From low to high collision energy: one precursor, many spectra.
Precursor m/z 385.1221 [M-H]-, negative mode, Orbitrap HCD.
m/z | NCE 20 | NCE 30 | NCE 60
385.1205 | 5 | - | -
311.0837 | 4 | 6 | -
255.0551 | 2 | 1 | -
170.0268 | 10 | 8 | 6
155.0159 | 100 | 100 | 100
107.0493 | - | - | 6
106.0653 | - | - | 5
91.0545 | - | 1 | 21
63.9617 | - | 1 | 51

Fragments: 170.0268 C7H8NO2S-, 155.0159 C7H7O2S-, 91.0545 C7H7-, 63.9617 O2S-
Formula: C20H22N2O4S
Smiles: CCOC(=O)C(Cc1c[nH]c2ccccc12)NS(=O)(=O)c1ccc(C)cc1
